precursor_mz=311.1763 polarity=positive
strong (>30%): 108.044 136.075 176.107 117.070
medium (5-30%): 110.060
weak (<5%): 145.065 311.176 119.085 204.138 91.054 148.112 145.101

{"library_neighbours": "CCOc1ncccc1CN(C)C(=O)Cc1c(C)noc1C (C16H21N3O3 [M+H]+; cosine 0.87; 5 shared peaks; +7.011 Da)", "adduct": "[M+H]+", "formula": "C19H22N2O2", "smiles": "CCOc1ncccc1CN(C)C(=O)C1(c2ccccc2)CC1", "name": "N-[(2-ETHOXYPYRIDIN-3-YL)METHYL]-N-METHYL-1-PHENYLCYCLOPROPANE-1-CARBOXAMIDE", "instrument": "Orbitrap ID-X", "collision_energy": "NCE 30%"}
